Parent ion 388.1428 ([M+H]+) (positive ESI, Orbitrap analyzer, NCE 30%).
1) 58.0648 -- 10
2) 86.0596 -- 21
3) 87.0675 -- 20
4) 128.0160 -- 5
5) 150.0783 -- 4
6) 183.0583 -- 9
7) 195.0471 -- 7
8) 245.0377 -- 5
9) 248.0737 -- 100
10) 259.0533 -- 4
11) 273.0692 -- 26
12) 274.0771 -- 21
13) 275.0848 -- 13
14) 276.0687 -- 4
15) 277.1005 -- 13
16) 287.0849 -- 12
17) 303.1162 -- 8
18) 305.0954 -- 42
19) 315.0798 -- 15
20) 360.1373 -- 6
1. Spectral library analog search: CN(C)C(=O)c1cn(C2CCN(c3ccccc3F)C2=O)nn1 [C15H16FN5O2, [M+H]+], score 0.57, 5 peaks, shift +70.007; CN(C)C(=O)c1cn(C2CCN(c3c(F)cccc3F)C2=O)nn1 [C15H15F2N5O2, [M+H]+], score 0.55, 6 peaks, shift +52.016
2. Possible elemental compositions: C18H21N5O3S (-2.5 ppm), C12H20F3N5O6 (-2.7 ppm), C17H29Cl2F2NS (-2.7 ppm), C8H22ClF4N9S (+3.0 ppm); 56 CHNOPSFCl formulas within 5 ppm
3. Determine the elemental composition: C18H21N5O3S
4. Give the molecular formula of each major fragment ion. 86.0596 C4H8NO+; 58.0648 C3H8N+
5. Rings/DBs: 11
6. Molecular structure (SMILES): O=C(Cn1cc(-c2csc(-c3ccc(OCC)c(OC)c3)n2)nn1)NCC
